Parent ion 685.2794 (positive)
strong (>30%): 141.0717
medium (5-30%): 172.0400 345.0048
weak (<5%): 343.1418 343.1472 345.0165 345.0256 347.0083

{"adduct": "[2M+H]+", "neutral_mass": "342.1368", "formula": "C22H18N2O2", "smiles": "n1coc(-c2ccc(C(=O)N(C)Cc3cccc4ccccc34)cc2)c1", "instrument": "Bruker timsTOF Pro 2", "collision_energy": "60 eV", "ccs": "265.7"}
